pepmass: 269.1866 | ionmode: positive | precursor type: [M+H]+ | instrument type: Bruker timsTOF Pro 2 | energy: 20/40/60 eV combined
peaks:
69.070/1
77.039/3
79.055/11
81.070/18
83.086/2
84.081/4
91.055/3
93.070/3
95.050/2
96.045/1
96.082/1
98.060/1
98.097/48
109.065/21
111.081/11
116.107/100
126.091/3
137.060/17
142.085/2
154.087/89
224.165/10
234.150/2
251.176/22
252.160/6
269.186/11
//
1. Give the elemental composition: C14H24N2O3
2. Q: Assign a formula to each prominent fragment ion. 154.087 C8H12NO2+, 116.107 C6H14NO+, 98.097 C6H12N+
3. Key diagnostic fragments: 84.081 = tetrahydropyridinium (piperidine type)
4. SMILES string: C1(=O)CCC(C)(CCC(=O)N2CCC(C)C(O)C2)N1
